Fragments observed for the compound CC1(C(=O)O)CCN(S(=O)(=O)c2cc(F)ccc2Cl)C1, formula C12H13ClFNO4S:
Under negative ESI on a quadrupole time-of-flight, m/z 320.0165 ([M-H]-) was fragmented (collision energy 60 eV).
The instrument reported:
77.9659 [1000]
128.9917 [976]
64.9709 [555]
192.9522 [330]
108.0265 [244]
136.0194 [183]
95.0304 [168]
144.0024 [147]
108.0233 [132]
207.9627 [93]
81.9754 [84]
157.9844 [74]
98.9310 [44]
CCS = 163.6
